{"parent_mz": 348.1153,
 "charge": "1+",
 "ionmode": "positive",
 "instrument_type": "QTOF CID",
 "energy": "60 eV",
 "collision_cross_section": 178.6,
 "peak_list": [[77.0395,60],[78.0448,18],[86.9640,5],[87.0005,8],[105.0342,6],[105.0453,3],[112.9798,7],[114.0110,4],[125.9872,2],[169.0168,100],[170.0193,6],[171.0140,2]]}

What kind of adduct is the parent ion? [M+H]+. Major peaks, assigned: 169.0168 C7H6ClN2O+. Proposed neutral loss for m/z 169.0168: C7H17NO2S. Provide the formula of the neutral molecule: C14H22ClN3O3S. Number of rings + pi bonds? 5. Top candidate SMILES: CCC(CC)(CNC(=O)c1[nH]nc(C2CC2)c1Cl)S(C)(=O)=O. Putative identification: 4-chloro-3-cyclopropyl-N-(2-ethyl-2-methanesulfonylbutyl)-1H-pyrazole-5-carboxamide.
